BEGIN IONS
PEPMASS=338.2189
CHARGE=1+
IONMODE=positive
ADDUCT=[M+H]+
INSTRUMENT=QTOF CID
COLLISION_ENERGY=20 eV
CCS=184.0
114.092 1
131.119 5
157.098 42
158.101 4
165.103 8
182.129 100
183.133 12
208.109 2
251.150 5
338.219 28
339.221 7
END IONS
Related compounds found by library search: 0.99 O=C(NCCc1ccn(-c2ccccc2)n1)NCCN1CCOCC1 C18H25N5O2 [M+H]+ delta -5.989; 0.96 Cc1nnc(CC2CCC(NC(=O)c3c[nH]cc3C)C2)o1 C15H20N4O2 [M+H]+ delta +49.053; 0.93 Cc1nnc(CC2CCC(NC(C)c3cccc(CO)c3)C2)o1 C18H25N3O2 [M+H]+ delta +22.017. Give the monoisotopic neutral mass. 337.2114. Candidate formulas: C16H27N5O3 (+0.7 ppm), C14H32N3O4P (-4.2 ppm), C16H30ClF2N3 (+5.9 ppm), C16H27F4N3 (-7.4 ppm); 15 CHNOPSFCl formulas within 10 ppm. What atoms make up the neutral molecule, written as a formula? C16H27N5O3. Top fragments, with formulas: 251.150 C12H19N4O2+; 182.129 C9H16N3O+; 165.103 C9H13N2O+; 157.098 C7H13N2O2+; 131.119 C6H15N2O+. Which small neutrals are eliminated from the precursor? C4H9NO (morpholine) to 251.150. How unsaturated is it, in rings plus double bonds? 6. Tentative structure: CCc1n[nH]c(=O)c(CNC(=O)NCCN2CCOCC2)c1CC.
